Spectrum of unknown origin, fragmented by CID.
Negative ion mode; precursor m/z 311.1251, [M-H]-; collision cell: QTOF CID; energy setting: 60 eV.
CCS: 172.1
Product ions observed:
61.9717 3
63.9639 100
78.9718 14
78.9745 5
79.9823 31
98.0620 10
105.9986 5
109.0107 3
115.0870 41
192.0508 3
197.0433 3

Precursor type [M-H]-; M(neutral) = 311.1251 + 1.0073 = 312.1324 Da.
Mass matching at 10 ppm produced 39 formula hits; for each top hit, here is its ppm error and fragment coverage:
C13H26FO3PS -0.2 ppm, 65%
C12H22F2N2O3S +1.5 ppm, 99%
C16H25O2PS +3.5 ppm, 66%
C15H21FN2O2S +5.1 ppm, 99%
C12H25FN2O2S2 -5.7 ppm, 97%
Coverage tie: C12H22F2N2O3S and C15H21FN2O2S. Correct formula C12H22F2N2O3S, mass error +1.5 ppm, RDBE 2.
Diagnostic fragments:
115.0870 C5H11N2O-, loss of C7H10F2O2S
105.9986 C2H4NO2S-, loss of C10H17F2NO
98.0620 C5H8NO-, loss of C7H13F2NO2S
79.9823 H2NO2S-, loss of C12H19F2NO
78.9718 HNO2S-, loss of C12H20F2NO
63.9639 O2S-, loss of C12H21F2N2O
On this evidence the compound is 2-[(4,4-difluorocyclohexyl)methanesulfonamido]-N-ethylpropanamide (C12H22F2N2O3S), SMILES S(=O)(=O)(CC1CCC(F)(F)CC1)NC(C)C(=O)NCC.
Isomeric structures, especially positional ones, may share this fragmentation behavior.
